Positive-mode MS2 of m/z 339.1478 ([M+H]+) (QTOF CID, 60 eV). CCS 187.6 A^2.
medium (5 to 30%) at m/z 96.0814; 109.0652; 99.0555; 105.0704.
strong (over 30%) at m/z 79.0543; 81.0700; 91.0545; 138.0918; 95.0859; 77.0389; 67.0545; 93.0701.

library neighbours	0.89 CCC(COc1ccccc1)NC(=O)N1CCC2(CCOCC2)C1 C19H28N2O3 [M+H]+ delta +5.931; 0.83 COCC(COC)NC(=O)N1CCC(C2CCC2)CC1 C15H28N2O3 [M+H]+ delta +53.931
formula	C17H23ClN2O3
precursor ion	C17H24ClN2O3+
diagnostic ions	77.0389 = phenyl
rdbe	7
smiles	O=C(NCCOc1ccc(Cl)cc1)N1CCC2(CCOCC2)C1
